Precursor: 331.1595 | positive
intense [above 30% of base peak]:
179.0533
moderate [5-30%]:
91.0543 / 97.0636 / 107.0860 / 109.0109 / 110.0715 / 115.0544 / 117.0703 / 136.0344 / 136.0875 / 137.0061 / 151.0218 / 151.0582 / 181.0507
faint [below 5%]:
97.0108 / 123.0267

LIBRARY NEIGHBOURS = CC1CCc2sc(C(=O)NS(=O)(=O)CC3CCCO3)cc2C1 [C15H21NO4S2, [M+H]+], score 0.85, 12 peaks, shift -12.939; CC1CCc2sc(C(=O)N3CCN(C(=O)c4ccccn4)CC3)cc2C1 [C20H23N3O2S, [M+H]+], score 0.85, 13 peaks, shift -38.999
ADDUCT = [M+H]+
FORMULA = C17H22N4OS
SMILES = Cc1nnc2n1CC(NC(=O)c1cc3c(s1)CCC(C)C3)CC2
INSTRUMENT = Bruker timsTOF Pro 2
COLLISION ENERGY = 60 eV
CCS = 185.9
